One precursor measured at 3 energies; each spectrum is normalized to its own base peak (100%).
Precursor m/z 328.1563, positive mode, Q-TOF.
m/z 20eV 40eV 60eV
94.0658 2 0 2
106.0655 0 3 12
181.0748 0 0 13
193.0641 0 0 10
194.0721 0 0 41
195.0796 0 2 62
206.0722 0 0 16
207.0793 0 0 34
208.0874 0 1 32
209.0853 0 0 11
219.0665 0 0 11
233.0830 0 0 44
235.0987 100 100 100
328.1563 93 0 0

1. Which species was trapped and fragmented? [M+H]+
2. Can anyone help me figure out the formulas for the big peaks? 235.0987 C14H11N4+; 233.0830 C14H9N4+; 219.0665 C13H7N4+; 208.0874 C13H10N3+; 207.0793 C13H9N3+; 206.0722 C13H8N3+; 195.0796 C12H9N3+; 194.0721 C12H8N3+
3. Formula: C20H17N5
4. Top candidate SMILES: c1(NCCc2ccccn2)cc(C)c(C#N)c2nc3ccccc3n12
